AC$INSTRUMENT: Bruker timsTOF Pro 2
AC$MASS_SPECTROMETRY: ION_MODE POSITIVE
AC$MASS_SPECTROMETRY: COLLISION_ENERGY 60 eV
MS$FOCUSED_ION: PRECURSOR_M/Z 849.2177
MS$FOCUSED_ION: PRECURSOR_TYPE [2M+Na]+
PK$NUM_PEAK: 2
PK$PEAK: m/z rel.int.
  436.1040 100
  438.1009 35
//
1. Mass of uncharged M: 413.1142
2. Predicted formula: C21H20ClN3O4
